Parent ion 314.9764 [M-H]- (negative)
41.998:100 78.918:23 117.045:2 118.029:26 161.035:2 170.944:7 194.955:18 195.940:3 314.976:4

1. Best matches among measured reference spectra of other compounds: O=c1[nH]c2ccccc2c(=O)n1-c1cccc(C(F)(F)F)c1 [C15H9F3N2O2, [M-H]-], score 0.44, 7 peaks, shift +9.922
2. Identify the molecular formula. C14H9BrN2O2
3. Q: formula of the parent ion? C14H8BrN2O2-
4. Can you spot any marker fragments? 78.918 = bromide, 41.998 = cyanate
5. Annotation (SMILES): O=c1[nH]c2ccccc2c(=O)n1-c1ccc(Br)cc1
6. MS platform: Orbitrap ID-X
7. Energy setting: 60% (normalized)
